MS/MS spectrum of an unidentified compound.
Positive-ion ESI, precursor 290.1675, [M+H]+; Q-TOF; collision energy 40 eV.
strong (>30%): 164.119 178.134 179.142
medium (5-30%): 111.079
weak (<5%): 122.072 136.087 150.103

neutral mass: 289.1590
precursor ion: C16H21FN3O+
fragments: 178.134 C10H16N3+, 164.119 C9H14N3+
formula: C16H20FN3O
rdbe: 8
groups: benzene ring; aryl fluoride
smiles: CC(Oc1ccc(F)cc1)c1nnc2n1CC(C)(C)CC2
